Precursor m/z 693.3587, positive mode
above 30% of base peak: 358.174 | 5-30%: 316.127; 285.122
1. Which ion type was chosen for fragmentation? [2M+Na]+
2. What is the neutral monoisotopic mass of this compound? 335.1845
3. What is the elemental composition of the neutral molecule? C17H25N3O4
4. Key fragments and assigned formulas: 358.174 C17H25N3NaO4+, 316.127 C14H19N3NaO4+, 285.122 C14H18N2NaO3+
5. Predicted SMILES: c1nc(OC(C)C)ccc1C(=O)N1CCCC(O)(CC(=O)NC)C1
6. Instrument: Bruker timsTOF Pro 2
7. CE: 60 eV
8. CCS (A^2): 266.4
